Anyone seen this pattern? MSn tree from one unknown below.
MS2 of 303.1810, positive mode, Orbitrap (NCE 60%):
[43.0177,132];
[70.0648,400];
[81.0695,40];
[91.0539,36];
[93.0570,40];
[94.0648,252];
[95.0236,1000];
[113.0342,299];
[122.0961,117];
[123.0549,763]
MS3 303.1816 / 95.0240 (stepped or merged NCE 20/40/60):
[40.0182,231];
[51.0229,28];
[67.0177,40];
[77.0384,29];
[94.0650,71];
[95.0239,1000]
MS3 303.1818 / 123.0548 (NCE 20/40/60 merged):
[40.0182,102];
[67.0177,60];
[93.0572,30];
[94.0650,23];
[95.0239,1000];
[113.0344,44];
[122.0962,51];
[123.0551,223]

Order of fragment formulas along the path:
C16H23N4O2+, minus C12H20N2O gives C4H3N2O+
C16H23N4O2+, minus C10H16N2O gives C6H7N2O+
adduct	[M+H]+
formula	C16H22N4O2
smiles	CCc1onc(C)c1C1CCCN1C(=O)c1ccnn1CC
name	5-ETHYL-4-[1-(1-ETHYL-1H-PYRAZOLE-5-CARBONYL)PYRROLIDIN-2-YL]-3-METHYL-1,2-OXAZOLE
